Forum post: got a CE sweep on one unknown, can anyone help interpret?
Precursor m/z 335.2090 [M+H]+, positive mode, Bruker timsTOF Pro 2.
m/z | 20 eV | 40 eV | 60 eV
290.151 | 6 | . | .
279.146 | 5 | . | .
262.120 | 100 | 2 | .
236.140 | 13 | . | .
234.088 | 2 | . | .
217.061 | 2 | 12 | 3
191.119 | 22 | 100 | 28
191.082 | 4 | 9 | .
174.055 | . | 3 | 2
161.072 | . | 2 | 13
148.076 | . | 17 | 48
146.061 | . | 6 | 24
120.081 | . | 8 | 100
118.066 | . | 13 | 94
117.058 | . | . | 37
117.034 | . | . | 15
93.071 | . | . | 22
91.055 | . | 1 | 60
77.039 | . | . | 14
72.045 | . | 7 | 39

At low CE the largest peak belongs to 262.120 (C13H16N3O3+); by high CE, 120.081 (C8H10N+) is largest.
FORMULA: C17H26N4O3
SMILES: Cc1ccc(C(=O)N(C)C)cc1NCC(=O)NC(=O)NC(C)(C)C
